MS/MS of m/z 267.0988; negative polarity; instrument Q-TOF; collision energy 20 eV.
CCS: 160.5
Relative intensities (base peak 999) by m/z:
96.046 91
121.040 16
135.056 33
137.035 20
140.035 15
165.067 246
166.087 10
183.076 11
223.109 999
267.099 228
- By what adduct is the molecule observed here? [M-H]-
- MolecularFormula: C12H16N2O5
- Identify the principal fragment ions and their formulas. 223.109 C11H15N2O3-, 165.067 C8H9N2O2-, 96.046 C5H6NO-
- Structure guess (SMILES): O=C(O)CC1COCCN1C(=O)c1c(C)noc1C
